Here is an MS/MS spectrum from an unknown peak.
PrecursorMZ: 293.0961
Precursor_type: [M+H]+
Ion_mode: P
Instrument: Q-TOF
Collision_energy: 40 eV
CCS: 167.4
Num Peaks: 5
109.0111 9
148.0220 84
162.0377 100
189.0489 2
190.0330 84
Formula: C14H16N2O3S
Smiles: O=C(O)CCCNC(=O)CCc1nc2ccccc2s1
